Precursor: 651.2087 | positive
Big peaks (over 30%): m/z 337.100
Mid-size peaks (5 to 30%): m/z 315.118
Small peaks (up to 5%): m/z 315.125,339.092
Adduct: [2M+Na]+
Which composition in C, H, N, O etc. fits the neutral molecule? C14H19FN2O3S
MS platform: Bruker timsTOF Pro 2
Which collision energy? 20 eV
Collision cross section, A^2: 236.7
